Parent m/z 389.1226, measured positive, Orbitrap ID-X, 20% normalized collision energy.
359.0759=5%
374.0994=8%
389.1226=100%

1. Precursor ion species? [M+H]+
2. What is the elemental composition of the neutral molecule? C20H20O8
3. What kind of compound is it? Phenylpropanoids and polyketides / Flavonoids
4. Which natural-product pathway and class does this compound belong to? Shikimates and Phenylpropanoids / Flavonoids / Flavones
5. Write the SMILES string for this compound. COc1ccc(-c2cc(=O)c3c(OC)c(OC)c(OC)c(OC)c3o2)cc1O
6. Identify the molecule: 3'-Demethylnobiletin
7. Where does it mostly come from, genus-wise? Citrus
